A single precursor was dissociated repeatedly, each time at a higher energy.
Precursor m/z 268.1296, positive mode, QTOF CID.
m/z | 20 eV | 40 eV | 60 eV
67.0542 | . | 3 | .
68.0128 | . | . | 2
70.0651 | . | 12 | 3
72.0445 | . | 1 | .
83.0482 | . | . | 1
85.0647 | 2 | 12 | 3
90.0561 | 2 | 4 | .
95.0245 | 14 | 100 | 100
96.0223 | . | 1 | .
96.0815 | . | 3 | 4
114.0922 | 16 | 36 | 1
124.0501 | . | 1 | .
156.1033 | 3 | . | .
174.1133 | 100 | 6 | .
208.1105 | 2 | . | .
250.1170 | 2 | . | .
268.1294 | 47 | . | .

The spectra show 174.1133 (C8H16NO3+) as the strongest signal at low energy, with 95.0245 (C4H3N2O+) taking its place at high energy.
{"adduct": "[M+H]+", "fragments": "174.1133 C8H16NO3+; 114.0922 C6H12NO+; 95.0245 C4H3N2O+; 85.0647 C5H9O+; 70.0651 C4H8N+", "formula": "C12H17N3O4", "smiles": "O=C(O)CCN(CC1CCCO1)C(=O)c1cn[nH]c1"}
